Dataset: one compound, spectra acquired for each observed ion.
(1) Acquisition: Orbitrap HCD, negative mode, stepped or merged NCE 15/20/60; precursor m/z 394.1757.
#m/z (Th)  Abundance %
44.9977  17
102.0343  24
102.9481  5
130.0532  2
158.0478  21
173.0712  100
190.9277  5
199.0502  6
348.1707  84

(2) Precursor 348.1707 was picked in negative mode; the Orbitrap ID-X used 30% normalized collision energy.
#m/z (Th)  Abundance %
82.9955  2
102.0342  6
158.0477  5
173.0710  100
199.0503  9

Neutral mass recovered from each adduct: 349.1775 from 394.1757 as [M+HCOO]-, 349.1780 from 348.1707 as [M-H]-.
FORMULA	C21H23N3O2
FRAGMENTS	from the [M+HCOO]- precursor, 348.1707 C21H22N3O2-, 199.0502 C11H7N2O2-, 173.0712 C10H9N2O-, 158.0478 C9H6N2O-, 102.0343 C7H4N-
SMILES	CCCCc1ccc(NC(=O)Cc2nn(C)c(=O)c3ccccc23)cc1
